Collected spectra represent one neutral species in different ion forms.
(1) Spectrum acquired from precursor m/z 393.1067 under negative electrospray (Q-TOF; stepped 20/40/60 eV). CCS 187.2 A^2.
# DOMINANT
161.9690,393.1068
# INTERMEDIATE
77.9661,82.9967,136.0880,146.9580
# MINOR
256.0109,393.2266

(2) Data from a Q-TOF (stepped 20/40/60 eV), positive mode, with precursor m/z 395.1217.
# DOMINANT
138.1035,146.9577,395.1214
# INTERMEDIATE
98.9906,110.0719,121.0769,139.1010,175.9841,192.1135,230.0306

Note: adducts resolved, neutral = 394.1140 from 393.1067 as [M-H]-, 394.1144 from 395.1217 as [M+H]+.
- Neutral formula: C17H22N4O3S2
- Major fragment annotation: from the [M-H]- precursor, 161.9690 C4H4NO2S2-; 146.9580 C4H3O2S2-; 136.0880 C7H10N3-; 82.9967 C4H3S-; 77.9661 NO2S-
- State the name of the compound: N-{2-methyl-2H,4H,5H,6H-cyclopenta[c]pyrazol-3-yl}-1-(thiophene-2-sulfonyl)piperidine-4-carboxamide
- SMILES: Cn1nc2c(c1NC(=O)C1CCN(S(=O)(=O)c3cccs3)CC1)CCC2
